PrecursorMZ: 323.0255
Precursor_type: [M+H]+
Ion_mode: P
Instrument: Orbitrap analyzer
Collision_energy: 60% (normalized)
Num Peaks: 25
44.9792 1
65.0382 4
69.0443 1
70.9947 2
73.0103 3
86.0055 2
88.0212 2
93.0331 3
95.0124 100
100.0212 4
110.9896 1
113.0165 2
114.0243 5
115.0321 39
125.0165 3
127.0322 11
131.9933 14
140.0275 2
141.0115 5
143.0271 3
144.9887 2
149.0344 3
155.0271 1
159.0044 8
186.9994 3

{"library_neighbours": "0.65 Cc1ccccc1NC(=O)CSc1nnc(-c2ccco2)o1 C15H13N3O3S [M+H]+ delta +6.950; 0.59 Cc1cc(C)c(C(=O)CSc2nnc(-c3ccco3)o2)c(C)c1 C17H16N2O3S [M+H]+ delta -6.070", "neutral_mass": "322.0194", "formula": "C12H10N4O3S2", "smiles": "Cc1csc(NC(=O)CSc2nnc(-c3ccco3)o2)n1"}
